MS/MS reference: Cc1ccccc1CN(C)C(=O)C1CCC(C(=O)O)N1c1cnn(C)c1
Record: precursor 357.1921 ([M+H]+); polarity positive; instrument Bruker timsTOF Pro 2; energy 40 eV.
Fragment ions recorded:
105.070[36] | 108.056[5] | 134.072[2] | 148.087[74] | 150.102[6] | 160.088[4] | 166.098[13] | 176.083[3] | 194.093[100] | 298.156[3]
